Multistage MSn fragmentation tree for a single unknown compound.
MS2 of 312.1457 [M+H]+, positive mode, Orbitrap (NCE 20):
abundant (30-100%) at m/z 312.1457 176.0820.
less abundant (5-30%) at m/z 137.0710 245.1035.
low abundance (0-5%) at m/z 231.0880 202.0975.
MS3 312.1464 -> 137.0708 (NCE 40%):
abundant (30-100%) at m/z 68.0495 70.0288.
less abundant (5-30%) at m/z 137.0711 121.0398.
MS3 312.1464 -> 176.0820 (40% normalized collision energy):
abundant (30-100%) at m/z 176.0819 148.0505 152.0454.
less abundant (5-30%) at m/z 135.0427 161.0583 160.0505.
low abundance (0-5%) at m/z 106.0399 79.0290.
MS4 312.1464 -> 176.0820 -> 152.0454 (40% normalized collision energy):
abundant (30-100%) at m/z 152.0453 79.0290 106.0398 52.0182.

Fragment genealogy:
C16H18N5O2+ -(C9H9N3O)-> C7H9N2O+
C16H18N5O2+ -(C7H8N2O)-> C9H10N3O+
FORMULA	C16H17N5O2
SMILES	N(C(=O)c1cc(=O)[nH]c(C2CC2)n1)c1cnc(CC2CC2)nc1
